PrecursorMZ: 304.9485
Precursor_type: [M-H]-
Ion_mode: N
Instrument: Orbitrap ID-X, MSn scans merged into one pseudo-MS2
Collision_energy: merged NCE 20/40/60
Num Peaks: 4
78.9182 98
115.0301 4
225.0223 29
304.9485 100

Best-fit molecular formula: C13H8BrClN2. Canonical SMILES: Clc1ccc2nc(-c3cccc(Br)c3)[nH]c2c1.
